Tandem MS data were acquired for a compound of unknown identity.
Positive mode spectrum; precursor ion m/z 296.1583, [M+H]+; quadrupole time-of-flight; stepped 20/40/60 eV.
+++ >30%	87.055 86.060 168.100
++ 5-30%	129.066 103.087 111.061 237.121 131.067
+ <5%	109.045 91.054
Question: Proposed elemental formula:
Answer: C12H20F3N3O2
Question: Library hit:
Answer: N-(2-{[(1-cyclopentyl-2,2,2-trifluoroethyl)carbamoyl]amino}ethyl)acetamide
Question: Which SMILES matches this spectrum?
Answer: N(CCNC(=O)NC(C1CCCC1)C(F)(F)F)C(C)=O
